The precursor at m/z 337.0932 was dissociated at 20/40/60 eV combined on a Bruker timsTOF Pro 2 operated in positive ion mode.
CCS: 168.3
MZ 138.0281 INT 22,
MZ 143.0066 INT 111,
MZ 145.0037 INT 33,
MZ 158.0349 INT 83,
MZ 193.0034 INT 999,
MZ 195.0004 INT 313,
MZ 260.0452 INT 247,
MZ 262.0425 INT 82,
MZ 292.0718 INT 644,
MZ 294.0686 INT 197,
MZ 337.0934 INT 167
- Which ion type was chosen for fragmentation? [M+H]+
- Mass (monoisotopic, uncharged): 336.0852
- Molecular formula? C14H16ClF3N2O2
- Elemental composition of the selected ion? C14H17ClF3N2O2+
- Which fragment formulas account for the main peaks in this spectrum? 292.0718 C13H14ClF3NO+, 260.0452 C12H10ClF3N+, 193.0034 C8H5ClF3+
- Identify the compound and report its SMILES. COC1CC(C(N)=O)N(Cc2cc(C(F)(F)F)ccc2Cl)C1
- Common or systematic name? (2S,4S)-1-{[2-chloro-5-(trifluoromethyl)phenyl]methyl}-4-methoxypyrrolidine-2-carboxamide
